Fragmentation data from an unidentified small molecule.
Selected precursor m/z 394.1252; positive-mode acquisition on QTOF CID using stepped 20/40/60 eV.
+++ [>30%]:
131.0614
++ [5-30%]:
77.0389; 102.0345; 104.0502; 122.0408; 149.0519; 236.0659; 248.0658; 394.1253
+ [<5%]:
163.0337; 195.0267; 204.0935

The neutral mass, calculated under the [M+H]+ assumption, is 394.1252 - 1.0073 = 393.1179 Da.
Of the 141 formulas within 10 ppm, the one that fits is C19H16FN7S (+1.9 ppm, RDBE 15).
Reading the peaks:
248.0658 C12H11FN3S+, loss of C7H6N4
236.0659 C11H11FN3S+, loss of C8H6N4
77.0389 C6H5+, loss of C13H12FN7S; phenyl
Portions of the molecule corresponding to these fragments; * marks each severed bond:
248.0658 *CSc1nnc(-c2ccccc2F)n1CC=C
236.0659 *Sc1nnc(-c2ccccc2F)n1CC=C
77.0389 *c1ccccc1
In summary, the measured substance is n1(-c2ccccc2)nnnc1CSc1nnc(-c2ccccc2F)n1CC=C, of composition C19H16FN7S.
